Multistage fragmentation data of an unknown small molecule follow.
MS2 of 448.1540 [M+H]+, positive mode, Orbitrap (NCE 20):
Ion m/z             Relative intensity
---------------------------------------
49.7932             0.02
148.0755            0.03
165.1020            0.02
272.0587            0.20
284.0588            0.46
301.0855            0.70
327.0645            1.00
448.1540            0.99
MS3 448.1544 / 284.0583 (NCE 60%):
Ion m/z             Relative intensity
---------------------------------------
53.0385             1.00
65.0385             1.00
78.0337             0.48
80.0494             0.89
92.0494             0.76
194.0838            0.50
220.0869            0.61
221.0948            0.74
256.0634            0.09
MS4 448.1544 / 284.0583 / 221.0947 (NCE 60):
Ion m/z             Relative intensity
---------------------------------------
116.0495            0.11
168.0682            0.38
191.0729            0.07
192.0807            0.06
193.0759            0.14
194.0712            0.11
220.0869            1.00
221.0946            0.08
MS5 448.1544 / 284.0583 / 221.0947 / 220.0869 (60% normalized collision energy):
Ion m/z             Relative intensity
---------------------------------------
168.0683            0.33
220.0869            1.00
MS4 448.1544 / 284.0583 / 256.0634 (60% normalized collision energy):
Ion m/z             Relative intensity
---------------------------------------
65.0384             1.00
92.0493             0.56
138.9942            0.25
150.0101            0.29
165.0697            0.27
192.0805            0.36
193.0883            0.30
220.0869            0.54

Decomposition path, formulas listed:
C24H23ClN5O2+, minus C9H12N2O gives C15H11ClN3O+, minus CClO gives C14H11N3+, minus H gives C14H10N3+
C24H23ClN5O2+, minus C9H12N2O gives C15H11ClN3O+, minus CO gives C14H11ClN3+
Question: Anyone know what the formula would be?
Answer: C24H22ClN5O2
Question: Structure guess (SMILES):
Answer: CCc1ccc(NC(=O)N2CCc3nc4cc(-c5ccccc5Cl)[nH]n4c(=O)c3C2)cc1
